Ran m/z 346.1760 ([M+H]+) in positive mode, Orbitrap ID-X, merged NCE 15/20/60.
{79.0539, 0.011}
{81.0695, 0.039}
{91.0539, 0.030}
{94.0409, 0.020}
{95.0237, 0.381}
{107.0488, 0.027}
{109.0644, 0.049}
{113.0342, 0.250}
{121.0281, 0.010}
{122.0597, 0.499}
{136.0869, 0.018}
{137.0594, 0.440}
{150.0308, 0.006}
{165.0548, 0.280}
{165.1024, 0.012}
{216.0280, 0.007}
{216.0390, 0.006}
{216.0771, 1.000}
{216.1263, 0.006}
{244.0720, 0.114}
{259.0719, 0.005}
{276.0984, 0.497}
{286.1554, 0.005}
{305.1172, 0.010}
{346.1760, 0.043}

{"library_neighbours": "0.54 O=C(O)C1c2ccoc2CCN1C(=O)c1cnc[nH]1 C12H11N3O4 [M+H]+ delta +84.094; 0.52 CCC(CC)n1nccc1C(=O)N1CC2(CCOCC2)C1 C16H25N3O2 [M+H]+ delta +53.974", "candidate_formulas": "C18H23N3O4 (-0.4 ppm), C9H25FN7O4P (-0.7 ppm), C13H23F4N3O3 (+3.4 ppm), C11H20F5N7 (-3.8 ppm), C9H22F3N9S (+4.7 ppm); 24 CHNOPSFCl formulas within 5 ppm", "formula": "C18H23N3O4", "smiles": "n1(C(CC)CC)nccc1C(=O)NC(C(=O)OC)c1cccc(O)c1"}
